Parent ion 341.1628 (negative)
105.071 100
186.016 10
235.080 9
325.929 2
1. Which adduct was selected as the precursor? [M-H]-
2. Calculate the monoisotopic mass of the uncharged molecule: 342.1692
3. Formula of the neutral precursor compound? C18H22N4O3
4. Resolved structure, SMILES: Cc1ccccc1CC(=O)Nc1ccn(CC(=O)N2CCOCC2)n1
5. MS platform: Bruker timsTOF Pro 2
6. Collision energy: 40 eV
7. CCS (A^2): 185.8
